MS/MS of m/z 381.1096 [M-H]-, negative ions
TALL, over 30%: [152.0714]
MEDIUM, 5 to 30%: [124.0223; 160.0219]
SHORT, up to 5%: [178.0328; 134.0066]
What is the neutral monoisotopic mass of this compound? 382.1163. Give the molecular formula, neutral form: C18H20F2N2O3S. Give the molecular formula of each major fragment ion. 152.0714 C8H10NO2-, 124.0223 C6H6NS-. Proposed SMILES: O=C(CCN1C(=O)C2CCCCC2C1=O)Nc1ccccc1SC(F)F. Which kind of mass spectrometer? Bruker timsTOF Pro 2. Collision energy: 60 eV. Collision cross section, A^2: 192.3.
